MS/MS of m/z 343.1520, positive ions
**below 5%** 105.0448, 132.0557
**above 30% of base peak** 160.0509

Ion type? [M+H]+
What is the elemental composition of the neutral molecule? C16H18N6O3
Suggested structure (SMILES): Cc1ccn2ncc(C(=O)N3CC(C)OC(c4nc(C)no4)C3)c2n1
Which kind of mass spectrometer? Bruker timsTOF Pro 2
Which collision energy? 40 eV
CCS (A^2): 182.5
